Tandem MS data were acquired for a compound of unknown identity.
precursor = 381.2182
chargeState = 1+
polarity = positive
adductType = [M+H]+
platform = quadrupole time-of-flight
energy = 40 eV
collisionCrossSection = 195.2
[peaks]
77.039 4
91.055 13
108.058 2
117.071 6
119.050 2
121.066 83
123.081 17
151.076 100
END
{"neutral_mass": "380.2100", "fragments": "151.076 C9H11O2+; 123.081 C8H11O+; 121.066 C8H9O+; 117.071 C9H9+; 91.055 C7H7+; 77.039 C6H5+", "diagnostic_ions": "91.055 = benzyl/tropylium, 77.039 = phenyl", "formula": "C23H28N2O3", "rdbe": "11", "groups": "amide, methoxy, tertiary amine, benzene ring, piperazine", "smiles": "COc1ccc(OC)c(CN2CCN(C(=O)C3(c4ccccc4)CC3)CC2)c1"}
